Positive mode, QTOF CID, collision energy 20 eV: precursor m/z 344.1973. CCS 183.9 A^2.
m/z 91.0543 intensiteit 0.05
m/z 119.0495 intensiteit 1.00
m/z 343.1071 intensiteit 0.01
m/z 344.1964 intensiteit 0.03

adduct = [M+H]+
neutral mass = 343.1896
formula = C19H25N3O3
fragments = 119.0495 C8H7O+; 91.0543 C7H7+
groups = amide, benzene ring
smiles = Cc1ccccc1C(=O)NC(c1nc(C(C)C)no1)C1CCOCC1
